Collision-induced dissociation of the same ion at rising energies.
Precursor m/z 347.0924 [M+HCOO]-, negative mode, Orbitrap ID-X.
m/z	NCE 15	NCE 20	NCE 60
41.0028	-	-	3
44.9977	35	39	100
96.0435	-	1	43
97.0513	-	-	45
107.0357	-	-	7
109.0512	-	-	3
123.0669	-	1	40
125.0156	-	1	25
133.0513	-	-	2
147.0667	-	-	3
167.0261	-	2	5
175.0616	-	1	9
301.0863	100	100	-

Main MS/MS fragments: 301.0863 C15H14ClN4O-; 125.0156 C7H6Cl-; 97.0513 C3H5N4-; 96.0435 C3H4N4-
So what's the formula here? C15H15ClN4O
SMILES: Cc1nc(NCc2ccc(-c3cccc(Cl)c3C)o2)n[nH]1
